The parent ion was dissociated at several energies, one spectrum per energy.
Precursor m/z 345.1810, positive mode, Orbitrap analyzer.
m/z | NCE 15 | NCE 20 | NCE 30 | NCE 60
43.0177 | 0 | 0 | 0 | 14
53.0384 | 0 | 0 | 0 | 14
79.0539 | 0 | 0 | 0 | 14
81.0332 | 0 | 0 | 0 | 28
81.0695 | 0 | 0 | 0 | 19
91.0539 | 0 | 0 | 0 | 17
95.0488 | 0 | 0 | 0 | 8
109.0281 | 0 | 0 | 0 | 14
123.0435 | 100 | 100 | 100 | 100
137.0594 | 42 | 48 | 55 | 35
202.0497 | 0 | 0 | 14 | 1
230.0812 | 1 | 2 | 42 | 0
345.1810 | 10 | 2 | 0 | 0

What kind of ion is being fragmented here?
[M+H]+
What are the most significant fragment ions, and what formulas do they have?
230.0812 C13H12NO3+; 202.0497 C11H8NO3+; 137.0594 C8H9O2+; 123.0435 C7H7O2+; 109.0281 C6H5O2+; 91.0539 C7H7+; 81.0695 C6H9+; 81.0332 C5H5O+
Elemental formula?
C19H24N2O4
Which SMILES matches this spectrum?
CCCc1occc1C(=O)N1CCN(C(=O)c2cc(C)oc2C)CC1
